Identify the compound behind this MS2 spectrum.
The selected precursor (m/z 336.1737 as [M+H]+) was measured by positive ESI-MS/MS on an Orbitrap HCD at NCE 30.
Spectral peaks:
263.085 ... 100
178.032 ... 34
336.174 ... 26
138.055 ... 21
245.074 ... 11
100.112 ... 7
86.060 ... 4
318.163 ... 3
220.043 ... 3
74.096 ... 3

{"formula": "C17H25N3O2S", "smiles": "CCN(CC)CCNC(=O)CC1CSc2ccccc2NC1=O"}
